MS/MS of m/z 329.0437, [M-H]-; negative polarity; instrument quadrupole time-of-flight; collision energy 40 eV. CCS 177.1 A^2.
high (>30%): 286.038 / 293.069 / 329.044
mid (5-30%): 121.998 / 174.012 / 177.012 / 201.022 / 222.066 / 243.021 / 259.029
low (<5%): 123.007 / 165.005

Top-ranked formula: C15H11ClN4O3. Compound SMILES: n1c(O)c(C=Cc2ccccc2Cl)nc2c(=O)[nH]c(=O)n(C)c12.
